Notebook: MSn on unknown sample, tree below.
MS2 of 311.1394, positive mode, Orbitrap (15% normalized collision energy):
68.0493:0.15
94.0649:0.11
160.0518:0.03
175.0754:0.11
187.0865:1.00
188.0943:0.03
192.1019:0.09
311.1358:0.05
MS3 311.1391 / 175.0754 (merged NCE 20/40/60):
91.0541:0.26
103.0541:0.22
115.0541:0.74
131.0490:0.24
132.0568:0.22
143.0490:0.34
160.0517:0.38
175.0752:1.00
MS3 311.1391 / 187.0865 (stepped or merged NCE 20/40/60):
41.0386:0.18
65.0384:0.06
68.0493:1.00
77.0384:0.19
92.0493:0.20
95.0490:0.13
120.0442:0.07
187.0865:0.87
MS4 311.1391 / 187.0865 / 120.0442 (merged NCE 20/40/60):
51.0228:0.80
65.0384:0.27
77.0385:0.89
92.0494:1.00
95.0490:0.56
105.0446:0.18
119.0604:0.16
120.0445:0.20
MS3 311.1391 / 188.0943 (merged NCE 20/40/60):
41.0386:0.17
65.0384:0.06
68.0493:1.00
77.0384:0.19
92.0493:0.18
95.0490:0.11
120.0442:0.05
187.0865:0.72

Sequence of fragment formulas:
C18H19N2O3+, minus C7H8N2O gives C11H11O2+
C18H19N2O3+, minus C7H8O2 gives C11H11N2O+, minus C4H5N gives C7H6NO+
C18H19N2O3+, minus C7H7O2 gives C11H12N2O+
Question: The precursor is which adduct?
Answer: [M+H]+
Question: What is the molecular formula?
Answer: C18H18N2O3
Question: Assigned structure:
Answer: COc1ccccc1OCC#CCNC(=O)Nc1ccccc1
